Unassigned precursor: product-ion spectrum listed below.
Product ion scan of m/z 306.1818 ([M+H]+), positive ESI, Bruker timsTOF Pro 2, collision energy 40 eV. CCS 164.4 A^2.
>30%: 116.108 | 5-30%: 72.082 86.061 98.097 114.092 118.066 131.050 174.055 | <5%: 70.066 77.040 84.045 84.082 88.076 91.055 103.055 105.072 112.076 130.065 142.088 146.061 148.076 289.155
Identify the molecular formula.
C16H23N3O3
Which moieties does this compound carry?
amide; urea; benzene ring
Write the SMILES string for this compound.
N(CCc1cccc(C(N)=O)c1)C(=O)N1CCCOC(C)C1
